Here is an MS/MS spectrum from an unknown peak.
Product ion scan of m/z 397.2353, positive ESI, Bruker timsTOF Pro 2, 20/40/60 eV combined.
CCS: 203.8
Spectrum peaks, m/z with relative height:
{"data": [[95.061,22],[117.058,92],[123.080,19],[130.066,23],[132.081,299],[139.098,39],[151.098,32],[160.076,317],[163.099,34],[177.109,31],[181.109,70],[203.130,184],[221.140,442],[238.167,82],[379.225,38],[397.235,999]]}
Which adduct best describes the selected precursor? [M+H]+
Anyone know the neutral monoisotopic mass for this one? 396.2274
What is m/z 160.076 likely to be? C10H10NO+
Formula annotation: C21H28N6O2
Molecular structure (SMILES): c1c(N(C)C)ncnc1N1CC(O)CC1CNC(=O)c1cncc2c1CCCC2
